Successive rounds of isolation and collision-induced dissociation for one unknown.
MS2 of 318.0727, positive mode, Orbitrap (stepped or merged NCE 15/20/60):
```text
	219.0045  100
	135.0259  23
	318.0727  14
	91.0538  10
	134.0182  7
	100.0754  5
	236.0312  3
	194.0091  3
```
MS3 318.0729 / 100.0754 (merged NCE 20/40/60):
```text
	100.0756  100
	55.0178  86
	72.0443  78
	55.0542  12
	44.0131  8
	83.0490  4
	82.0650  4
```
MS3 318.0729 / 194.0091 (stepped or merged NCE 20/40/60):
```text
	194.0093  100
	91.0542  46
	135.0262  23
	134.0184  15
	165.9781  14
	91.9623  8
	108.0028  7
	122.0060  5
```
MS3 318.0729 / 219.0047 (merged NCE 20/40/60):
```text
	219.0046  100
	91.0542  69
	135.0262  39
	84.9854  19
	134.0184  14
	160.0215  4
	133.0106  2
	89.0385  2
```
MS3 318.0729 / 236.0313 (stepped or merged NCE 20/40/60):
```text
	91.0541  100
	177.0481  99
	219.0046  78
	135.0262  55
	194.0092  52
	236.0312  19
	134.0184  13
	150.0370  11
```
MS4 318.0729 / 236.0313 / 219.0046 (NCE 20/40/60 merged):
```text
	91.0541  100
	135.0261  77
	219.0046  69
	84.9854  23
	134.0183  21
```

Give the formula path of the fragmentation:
C15H16N3OS2+, minus C10H6N2S2 gives C5H10NO+
C15H16N3OS2+, minus C5H9NO gives C10H7N2S2+
C15H16N3OS2+, minus C5H6O gives C10H10N3S2+, minus H3N gives C10H7N2S2+
ADDUCT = [M+H]+
FORMULA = C15H15N3OS2
SMILES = C(=O)(NC(=S)Nc1nc(-c2ccccc2)cs1)C1CCC1
